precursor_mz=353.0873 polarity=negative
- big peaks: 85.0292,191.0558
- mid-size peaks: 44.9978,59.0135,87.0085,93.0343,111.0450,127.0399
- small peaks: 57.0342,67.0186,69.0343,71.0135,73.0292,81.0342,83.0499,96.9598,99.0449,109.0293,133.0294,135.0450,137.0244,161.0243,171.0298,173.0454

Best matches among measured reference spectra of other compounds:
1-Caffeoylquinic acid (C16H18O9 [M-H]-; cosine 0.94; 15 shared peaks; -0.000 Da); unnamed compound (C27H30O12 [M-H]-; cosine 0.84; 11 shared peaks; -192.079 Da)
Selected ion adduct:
[M-H]-
Neutral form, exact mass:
354.0951
Formulas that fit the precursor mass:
C16H17F2N2O3P (+0.3 ppm), C7H15ClF4N8O2 (+0.9 ppm), C16H18O9 (-1.4 ppm), C12H18Cl2F2N6 (+2.2 ppm), C13H18F3N2O4P (-3.0 ppm); 56 CHNOPSFCl formulas within 5 ppm
Composition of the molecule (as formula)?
C16H18O9
What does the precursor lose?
C9H6O3 (a caffeoyl unit) to 191.0558
Substructure-indicative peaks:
191.0558 = quinate; 59.0135 = acetate or sugar cross-ring ion
Assigned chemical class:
Alcohols and polyols
Biosynthetic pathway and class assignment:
Shikimates and Phenylpropanoids / Phenylpropanoids (C6-C3) / Cinnamic acids and derivatives
Functional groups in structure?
carboxylic acid; ester; phenol; alcohol; benzene ring
Candidate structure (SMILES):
C1(OC(=O)C=Cc2ccc(O)c(O)c2)CC(O)(C(=O)O)CC(O)C1O
Which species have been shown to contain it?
Malus pumila, Malus domestica, Hypericum perforatum and others
Which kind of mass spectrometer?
Orbitrap ID-X
Which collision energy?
NCE 60
